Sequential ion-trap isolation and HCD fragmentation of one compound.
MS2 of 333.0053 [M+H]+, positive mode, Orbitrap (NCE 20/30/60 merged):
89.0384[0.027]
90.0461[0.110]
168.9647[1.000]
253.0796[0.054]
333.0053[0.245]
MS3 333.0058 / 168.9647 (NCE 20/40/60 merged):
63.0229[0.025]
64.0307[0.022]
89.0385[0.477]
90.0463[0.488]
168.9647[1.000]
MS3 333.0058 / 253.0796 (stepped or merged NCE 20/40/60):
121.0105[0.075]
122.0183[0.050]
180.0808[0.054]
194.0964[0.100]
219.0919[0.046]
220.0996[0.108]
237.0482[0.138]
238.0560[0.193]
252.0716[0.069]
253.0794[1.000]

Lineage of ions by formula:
C15H14BrN2S+, minus C8H8N2S gives C7H6Br+
C15H14BrN2S+, minus BrH gives C15H13N2S+
- Proposed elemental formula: C15H13BrN2S
- Any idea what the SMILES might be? Cc1ccc2nc(SCc3ccc(Br)cc3)[nH]c2c1
- Any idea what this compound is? 2-[(4-bromobenzyl)sulfanyl]-5-methyl-1H-benzimidazole
